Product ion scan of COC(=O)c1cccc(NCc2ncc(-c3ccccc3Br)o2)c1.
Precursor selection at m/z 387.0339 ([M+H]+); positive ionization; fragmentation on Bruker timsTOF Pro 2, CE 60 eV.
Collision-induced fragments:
s (30-100%): 102.0472 180.9654 182.9462. m (5-30%): 101.0393 154.9495. w (0-5%): 105.0584 164.0721 168.9655.
Ion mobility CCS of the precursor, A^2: 183.1
